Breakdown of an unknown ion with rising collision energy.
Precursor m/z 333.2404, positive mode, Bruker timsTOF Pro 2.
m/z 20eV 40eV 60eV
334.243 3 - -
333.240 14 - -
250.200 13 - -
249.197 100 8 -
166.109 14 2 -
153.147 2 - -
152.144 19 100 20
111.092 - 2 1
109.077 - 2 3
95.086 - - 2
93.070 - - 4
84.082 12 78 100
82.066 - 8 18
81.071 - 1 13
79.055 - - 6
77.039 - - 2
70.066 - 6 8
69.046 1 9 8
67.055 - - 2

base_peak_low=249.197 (C15H25N2O+); base_peak_high=84.082 (C5H10N+)
- What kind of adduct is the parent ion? [M+H]+
- Top-ranked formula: C17H28N6O
- Predicted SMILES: O=C(C1CCCN1Cc1nnnn1C)N1CCCC1C1CCCC1
